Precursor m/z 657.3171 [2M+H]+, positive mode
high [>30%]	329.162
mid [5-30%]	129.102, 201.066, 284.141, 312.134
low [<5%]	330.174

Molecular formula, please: C17H20N4O3. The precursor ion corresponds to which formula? C34H41N8O6+. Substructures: amide; methoxy; benzene ring; piperidine; pyrazole. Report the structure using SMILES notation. COc1cccc(-c2cc(C(=O)N3CCC(C(N)=O)CC3)[nH]n2)c1. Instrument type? Bruker timsTOF Pro 2. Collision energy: 20/40/60 eV combined. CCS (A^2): 251.1.
